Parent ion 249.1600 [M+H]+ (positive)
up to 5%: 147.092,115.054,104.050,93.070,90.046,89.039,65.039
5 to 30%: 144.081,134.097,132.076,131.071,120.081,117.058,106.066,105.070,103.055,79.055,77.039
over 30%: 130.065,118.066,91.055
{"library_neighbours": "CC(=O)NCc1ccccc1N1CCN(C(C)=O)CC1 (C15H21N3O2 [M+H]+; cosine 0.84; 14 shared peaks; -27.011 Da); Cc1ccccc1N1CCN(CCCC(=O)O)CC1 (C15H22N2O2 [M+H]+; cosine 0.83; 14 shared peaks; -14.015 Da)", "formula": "C14H20N2O2", "fragments": "134.097 C9H12N+, 131.071 C9H9N+, 130.065 C9H8N+, 118.066 C8H8N+, 91.055 C7H7+", "groups": "carboxylic acid; tertiary amine; aniline nitrogen; benzene ring", "name": "2-(1-methyl-2,3,4,5-tetrahydro-1H-1,4-benzodiazepin-4-yl)butanoic acid", "smiles": "CCC(C(=O)O)N1CCN(C)c2ccccc2C1", "instrument": "Bruker timsTOF Pro 2", "collision_energy": "60 eV", "ccs": "153.5"}
